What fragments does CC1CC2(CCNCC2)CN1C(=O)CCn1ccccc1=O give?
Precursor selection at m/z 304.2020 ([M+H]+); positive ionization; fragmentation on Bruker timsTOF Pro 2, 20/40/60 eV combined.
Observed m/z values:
strong (>30%): 209.165
medium (5-30%): 150.056 304.202 138.129 96.045 155.155
weak (<5%): 96.081 109.102
